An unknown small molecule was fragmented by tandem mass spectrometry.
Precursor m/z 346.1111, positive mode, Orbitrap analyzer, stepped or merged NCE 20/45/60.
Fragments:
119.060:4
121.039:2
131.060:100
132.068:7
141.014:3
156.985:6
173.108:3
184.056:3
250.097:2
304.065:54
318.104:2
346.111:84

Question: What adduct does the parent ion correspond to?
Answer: [M+H]+
Question: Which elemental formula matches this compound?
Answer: C18H17ClFN3O
Question: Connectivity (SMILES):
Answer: c1ccc(F)c(C(=O)NCc2ccc3c(c2)ncn3C(C)C)c1Cl
Question: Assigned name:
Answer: 2-CHLORO-6-FLUORO-N-{[1-(PROPAN-2-YL)-1H-1,3-BENZODIAZOL-5-YL]METHYL}BENZAMIDE
